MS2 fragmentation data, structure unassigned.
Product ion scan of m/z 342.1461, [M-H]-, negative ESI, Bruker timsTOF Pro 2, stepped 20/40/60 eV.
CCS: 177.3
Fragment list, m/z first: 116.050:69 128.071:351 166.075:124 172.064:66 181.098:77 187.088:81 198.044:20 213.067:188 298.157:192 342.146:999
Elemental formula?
C18H21N3O4
Putative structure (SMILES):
CN(CC(=O)N1CCCC(C(=O)O)C1)C(=O)c1cccc(CC#N)c1
